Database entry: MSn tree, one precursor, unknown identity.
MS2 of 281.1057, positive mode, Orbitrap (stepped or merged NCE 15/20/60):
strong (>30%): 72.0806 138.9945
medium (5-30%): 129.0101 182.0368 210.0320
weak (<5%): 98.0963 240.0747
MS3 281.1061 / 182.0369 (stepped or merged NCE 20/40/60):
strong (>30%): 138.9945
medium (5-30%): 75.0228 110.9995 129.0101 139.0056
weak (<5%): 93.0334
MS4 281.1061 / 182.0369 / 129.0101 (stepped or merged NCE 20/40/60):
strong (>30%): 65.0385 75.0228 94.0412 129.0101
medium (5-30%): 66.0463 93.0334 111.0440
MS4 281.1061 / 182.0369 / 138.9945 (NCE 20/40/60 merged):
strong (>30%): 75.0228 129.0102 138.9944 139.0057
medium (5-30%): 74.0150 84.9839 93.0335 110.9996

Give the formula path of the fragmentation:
C14H18ClN2O2+, minus C5H9NO gives C9H9ClNO+, minus C3H3N gives C6H6ClO+
C14H18ClN2O2+, minus C5H9NO gives C9H9ClNO+, minus C2H5N gives C7H4ClO+
PRECURSOR_TYPE: [M+H]+
Anyone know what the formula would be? C14H17ClN2O2
Annotated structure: CC(NC(=O)c1ccc(Cl)cc1)C(=O)N1CCCC1
